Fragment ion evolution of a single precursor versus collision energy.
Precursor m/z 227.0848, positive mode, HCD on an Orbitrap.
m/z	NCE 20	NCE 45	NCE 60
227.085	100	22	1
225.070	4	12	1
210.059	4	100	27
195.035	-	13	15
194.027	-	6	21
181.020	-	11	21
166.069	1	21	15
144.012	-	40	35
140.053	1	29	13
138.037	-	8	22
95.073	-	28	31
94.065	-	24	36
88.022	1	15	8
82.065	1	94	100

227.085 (C10H15N2O2S+) rules the low-energy spectrum, and 82.065 (C5H8N+) rules the high-energy one.
{"adduct": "[M+H]+", "fragments": "210.059 C10H12NO2S+; 195.035 C9H9NO2S+; 194.027 C9H8NO2S+; 181.020 C8H7NO2S+; 166.069 C9H12NS+; 144.012 C5H6NO2S+; 140.053 C7H10NS+; 138.037 C7H8NS+", "formula": "C10H14N2O2S", "smiles": "Cc1nc(C2CCNCC2)sc1C(=O)O"}
